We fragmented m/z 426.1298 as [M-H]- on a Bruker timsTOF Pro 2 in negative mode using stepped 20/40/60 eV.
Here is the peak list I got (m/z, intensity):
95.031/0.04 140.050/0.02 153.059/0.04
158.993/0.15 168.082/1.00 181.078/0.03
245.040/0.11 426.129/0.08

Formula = C22H22FN3O3S
Groups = amide, sulfonamide, benzene ring, indole, aryl fluoride
Smiles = CN(CC(=O)N1CC=C(c2c[nH]c3ccccc23)CC1)S(=O)(=O)c1ccc(F)cc1
